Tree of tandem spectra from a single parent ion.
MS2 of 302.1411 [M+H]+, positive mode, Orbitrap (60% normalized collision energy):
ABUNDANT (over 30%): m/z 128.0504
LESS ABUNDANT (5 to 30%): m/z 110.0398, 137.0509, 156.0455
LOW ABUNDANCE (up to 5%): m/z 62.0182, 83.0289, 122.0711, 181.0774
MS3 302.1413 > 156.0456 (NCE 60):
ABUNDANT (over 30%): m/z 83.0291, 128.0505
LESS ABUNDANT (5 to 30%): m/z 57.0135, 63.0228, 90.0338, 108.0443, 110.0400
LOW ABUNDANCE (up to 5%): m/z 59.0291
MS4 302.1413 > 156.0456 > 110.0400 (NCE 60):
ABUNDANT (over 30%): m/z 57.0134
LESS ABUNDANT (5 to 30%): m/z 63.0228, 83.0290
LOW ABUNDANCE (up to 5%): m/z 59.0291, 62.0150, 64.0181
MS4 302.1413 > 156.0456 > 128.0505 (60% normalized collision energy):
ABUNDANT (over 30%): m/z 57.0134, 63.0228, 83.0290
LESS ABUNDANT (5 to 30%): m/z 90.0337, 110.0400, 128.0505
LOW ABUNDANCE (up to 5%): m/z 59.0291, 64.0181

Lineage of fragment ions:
C15H17FN5O+ -(C5H11FN4)-> C10H6NO+ -(CO)-> C9H6N+
Formula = C15H16FN5O
Smiles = c1c(F)cnc(C(=O)N2CCN(c3ncccn3)CC2)c1C
